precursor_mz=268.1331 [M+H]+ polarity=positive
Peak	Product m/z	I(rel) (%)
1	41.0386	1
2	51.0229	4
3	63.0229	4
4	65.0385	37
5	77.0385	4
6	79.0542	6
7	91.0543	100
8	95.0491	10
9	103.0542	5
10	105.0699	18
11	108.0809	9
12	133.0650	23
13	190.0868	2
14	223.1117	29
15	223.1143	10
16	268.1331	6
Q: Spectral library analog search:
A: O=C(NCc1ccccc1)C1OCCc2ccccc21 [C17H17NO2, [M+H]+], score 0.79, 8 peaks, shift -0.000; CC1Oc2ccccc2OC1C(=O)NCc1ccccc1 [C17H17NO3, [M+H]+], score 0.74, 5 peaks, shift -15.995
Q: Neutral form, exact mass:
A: 267.1259
Q: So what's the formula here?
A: C17H17NO2
Q: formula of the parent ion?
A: C17H18NO2+
Q: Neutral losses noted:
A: CH3NO (formamide (or NH3 + CO)) to 223.1117
Q: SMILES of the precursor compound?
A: O=C(NCc1ccccc1)C1CCOc2ccccc21
Q: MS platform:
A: Orbitrap ID-X, MSn scans merged into one pseudo-MS2
Q: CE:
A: merged NCE 20/30/40/60
